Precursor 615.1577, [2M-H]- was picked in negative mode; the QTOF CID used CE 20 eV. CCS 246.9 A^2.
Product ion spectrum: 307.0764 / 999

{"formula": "C14H16N2O4S"}
